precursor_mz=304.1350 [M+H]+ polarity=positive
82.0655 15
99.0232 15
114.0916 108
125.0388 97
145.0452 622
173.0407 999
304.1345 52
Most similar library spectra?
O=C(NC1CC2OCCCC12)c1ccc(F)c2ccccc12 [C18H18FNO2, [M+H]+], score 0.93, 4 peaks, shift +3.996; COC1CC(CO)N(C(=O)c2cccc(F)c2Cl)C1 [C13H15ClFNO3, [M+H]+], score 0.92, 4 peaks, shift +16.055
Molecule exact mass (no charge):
303.1271
Candidate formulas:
C8H20F2N5O3P (+1.8 ppm), C17H18FNO3 (+2.2 ppm), C13H17N7S (+3.7 ppm), C9H22FN3O5S (+4.3 ppm), C20H17NO2 (+5.9 ppm); 35 CHNOPSFCl formulas within 10 ppm
Composition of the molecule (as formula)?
C17H18FNO3
What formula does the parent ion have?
C17H19FNO3+
Annotate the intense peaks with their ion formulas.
173.0407 C11H6FO+; 145.0452 C10H6F+; 125.0388 C10H5+; 114.0916 C6H12NO+
Neutral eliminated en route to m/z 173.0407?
C6H13NO2
Structure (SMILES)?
Fc1ccc(C(=O)N2CC(OC)CC2CO)c2ccccc12
Which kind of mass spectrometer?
Bruker timsTOF Pro 2
Collision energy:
20/40/60 eV combined
Collision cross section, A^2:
168.0
